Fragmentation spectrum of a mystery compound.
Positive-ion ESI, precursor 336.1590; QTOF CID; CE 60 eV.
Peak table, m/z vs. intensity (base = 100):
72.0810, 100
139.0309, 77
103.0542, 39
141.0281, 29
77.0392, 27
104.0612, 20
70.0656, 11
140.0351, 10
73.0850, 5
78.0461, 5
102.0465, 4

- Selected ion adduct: [M+H]+
- Empirical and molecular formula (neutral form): C16H22ClN5O
- In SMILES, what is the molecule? Cc1cc(CNC(=O)Nc2ccn(CCN(C)C)n2)ccc1Cl
- What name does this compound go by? 1-[(4-chloro-3-methylphenyl)methyl]-3-{1-[2-(dimethylamino)ethyl]-1H-pyrazol-3-yl}urea
